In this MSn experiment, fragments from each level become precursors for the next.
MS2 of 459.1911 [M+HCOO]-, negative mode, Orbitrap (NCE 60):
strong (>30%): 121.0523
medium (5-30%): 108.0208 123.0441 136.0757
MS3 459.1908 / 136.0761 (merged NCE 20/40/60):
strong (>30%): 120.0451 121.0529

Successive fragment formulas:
C27H27N2O5-, minus C19H17NO4 gives C8H10NO-
1. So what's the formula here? C26H26N2O3
2. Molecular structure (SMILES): COc1ccc(OCC(=O)N(C)C(c2ccc(C)cc2)c2c[nH]c3ccccc23)cc1
